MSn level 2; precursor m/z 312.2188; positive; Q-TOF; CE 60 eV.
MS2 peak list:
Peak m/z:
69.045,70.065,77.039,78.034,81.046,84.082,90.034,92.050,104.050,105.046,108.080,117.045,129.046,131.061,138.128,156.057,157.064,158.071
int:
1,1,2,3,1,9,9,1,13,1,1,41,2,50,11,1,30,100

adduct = [M+H]+
formula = C18H25N5
smiles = c1cncc(C(NC2CC(N3CCCCC3)C2)c2ncc[nH]2)c1
